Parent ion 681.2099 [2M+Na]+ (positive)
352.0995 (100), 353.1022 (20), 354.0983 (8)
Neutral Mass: 329.1097
Formula: C15H20FNO4S
Rdbe: 6
Instrument: Bruker timsTOF Pro 2
Collision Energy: stepped 20/40/60 eV
Ccs: 245.7
